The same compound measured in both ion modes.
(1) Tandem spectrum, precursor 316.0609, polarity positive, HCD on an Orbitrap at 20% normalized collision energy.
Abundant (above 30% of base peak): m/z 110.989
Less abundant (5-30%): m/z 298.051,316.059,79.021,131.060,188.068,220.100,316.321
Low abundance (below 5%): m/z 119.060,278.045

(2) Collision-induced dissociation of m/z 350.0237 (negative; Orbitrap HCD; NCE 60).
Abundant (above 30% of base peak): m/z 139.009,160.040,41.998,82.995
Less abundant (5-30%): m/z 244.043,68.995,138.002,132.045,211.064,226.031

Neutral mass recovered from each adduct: 315.0536 from 316.0609 as [M+H]+; 315.0543 from 350.0237 as [M+Cl]-.
{"formula": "C14H12F3NO2S", "fragments": "from the [M+H]+ precursor, 298.051 C14H11F3NOS+; 188.068 C9H9F3N+; 110.989 C5H3OS+", "smiles": "O=C(NCC(O)(c1ccccc1)C(F)(F)F)c1ccsc1"}
